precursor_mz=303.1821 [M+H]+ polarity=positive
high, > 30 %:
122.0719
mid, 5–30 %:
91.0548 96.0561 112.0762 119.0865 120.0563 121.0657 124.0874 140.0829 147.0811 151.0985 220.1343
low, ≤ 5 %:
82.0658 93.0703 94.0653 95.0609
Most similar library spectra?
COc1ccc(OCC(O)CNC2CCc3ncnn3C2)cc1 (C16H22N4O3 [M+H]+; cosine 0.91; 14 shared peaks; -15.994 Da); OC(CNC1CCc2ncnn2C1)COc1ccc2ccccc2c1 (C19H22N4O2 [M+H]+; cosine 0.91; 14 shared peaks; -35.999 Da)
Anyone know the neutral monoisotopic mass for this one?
302.1743
Which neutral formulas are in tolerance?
C16H22N4O2 (+1.8 ppm), C14H27N2O3P (-3.7 ppm), C10H24F2N4O4 (-5.8 ppm), C15H26O6 (+6.2 ppm); 16 CHNOPSFCl formulas within 10 ppm
Candidate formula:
C16H22N4O2
Main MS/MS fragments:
147.0811 C10H11O+, 122.0719 C6H8N3+, 96.0561 C4H6N3+
Which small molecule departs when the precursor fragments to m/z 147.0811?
C6H12N4O
Q: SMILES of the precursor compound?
Cc1cccc(OCC(O)CNC2CCc3ncnn3C2)c1
Instrument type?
Bruker timsTOF Pro 2
Energy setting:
40 eV
CCS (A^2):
172.7
